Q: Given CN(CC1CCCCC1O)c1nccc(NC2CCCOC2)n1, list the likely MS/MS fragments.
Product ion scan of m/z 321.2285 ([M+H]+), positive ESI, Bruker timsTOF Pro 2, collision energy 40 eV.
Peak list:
moz: [67.0542,85.0652,95.0860,125.0827,137.0827,139.0975,151.0986,165.1137,177.1139,203.1300,207.1243,209.1403,219.1611,221.1402,235.1555,303.2184,321.2283]
intensity: [36,29,205,197,82,21,21,37,48,36,53,660,93,999,30,682,180]
CCS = 183.5
